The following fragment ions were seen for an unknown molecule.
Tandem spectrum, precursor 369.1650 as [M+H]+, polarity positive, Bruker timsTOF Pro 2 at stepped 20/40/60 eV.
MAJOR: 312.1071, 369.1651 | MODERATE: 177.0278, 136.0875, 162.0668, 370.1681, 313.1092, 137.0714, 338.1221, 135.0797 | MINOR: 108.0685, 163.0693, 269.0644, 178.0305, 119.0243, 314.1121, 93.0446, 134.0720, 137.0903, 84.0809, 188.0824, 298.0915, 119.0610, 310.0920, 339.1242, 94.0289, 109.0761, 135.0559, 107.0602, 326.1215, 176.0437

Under [M+H]+, neutral M equals 369.1650 - 1.0073 = 368.1577 Da.
Accurate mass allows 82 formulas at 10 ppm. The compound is C16H19F3N6O (+1.3 ppm, 9 rings plus double bonds).
Subformula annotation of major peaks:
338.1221 C15H15F3N5O+, loss of methylamine (CH5N)
312.1071 C13H13F3N5O+, loss of C3H7N
177.0278 C6H4F3N2O+, loss of C10H16N4
162.0668 C8H8N3O+, loss of C8H12F3N3
Fragment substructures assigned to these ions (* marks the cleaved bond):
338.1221 *CCN(CC*)c1ccc(NC(=O)c2cnn(CC(F)(F)F)c2)cn1
177.0278 *C(=O)c1cnn(CC(F)(F)F)c1
In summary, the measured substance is CN1CCN(c2ccc(NC(=O)c3cnn(CC(F)(F)F)c3)cn2)CC1, of composition C16H19F3N6O.
Be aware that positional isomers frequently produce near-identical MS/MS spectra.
